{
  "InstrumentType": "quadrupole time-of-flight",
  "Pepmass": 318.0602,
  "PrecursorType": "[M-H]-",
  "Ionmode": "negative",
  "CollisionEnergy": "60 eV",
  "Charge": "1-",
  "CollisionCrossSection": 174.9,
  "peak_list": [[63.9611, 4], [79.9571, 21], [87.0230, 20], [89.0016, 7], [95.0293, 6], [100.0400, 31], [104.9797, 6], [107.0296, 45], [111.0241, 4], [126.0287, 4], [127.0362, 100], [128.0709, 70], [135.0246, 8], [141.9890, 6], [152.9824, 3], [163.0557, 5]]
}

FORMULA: C13H15F2NO4S
SMILES: O=C(O)CN(C1CCC1)S(=O)(=O)Cc1ccc(F)cc1F
